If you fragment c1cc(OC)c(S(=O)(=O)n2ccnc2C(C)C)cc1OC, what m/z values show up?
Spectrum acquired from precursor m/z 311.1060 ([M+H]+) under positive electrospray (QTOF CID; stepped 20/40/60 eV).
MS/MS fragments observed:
ion at 63.023, 2
ion at 77.039, 100 "C6H5+"
ion at 79.018, 2
ion at 79.055, 16 "C6H7+"
ion at 81.070, 5 "C6H9+"
ion at 92.026, 51 "C6H4O+"
ion at 94.042, 21 "C6H6O+"
ion at 105.034, 6 "C7H5O+"
ion at 107.013, 3
ion at 107.050, 45 "C7H7O+"
ion at 109.065, 64 "C7H9O+"
ion at 110.037, 3
ion at 122.037, 4 "C7H6O2+"
ion at 123.044, 4 "C7H7O2+"
ion at 125.060, 11 "C7H9O2+"
ion at 135.053, 6
ion at 137.060, 70 "C8H9O2+"
ion at 153.055, 13
ion at 201.022, 30 "C8H9O4S+"
ion at 311.107, 67 "C14H19N2O4S+"
CCS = 164.4
